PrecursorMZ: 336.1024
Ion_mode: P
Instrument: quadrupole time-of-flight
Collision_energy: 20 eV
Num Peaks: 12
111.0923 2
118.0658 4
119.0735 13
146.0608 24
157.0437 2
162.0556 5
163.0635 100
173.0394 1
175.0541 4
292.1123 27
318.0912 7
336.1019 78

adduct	[M+H]+
neutral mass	335.0940
precursor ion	C15H18N3O4S+
fragments	318.0912 C15H16N3O3S+, 292.1123 C14H18N3O2S+, 163.0635 C9H9NO2+, 162.0556 C9H8NO2+, 146.0608 C9H8NO+, 119.0735 C8H9N+, 118.0658 C8H8N+
neutral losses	H2O (water) to 318.0912; CO2 (carbon dioxide) to 292.1123
formula	C15H17N3O4S
rdbe	9
groups	carboxylic acid; aniline nitrogen; sulfonamide; benzene ring; imidazole
smiles	CC(C)c1nc(S(=O)(=O)N2CCc3cc(C(=O)O)ccc32)c[nH]1
